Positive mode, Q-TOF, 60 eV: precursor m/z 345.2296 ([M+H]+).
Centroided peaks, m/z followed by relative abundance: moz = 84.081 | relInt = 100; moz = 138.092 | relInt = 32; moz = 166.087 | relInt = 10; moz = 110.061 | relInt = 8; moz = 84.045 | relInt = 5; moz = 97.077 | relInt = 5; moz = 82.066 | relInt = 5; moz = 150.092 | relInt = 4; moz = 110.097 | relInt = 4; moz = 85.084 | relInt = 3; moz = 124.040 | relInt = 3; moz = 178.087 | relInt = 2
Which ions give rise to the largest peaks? 166.087 C9H12NO2+; 138.092 C8H12NO+; 84.081 C5H10N+
From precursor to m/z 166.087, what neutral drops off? C10H17N3
Predicted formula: C19H28N4O2
Structural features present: amide; lactam; piperidine; pyrazole
What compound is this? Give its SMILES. Cc1cc(C)n(C2CCCN(C(=O)C3CC(=O)N(CC4CC4)C3)C2)n1
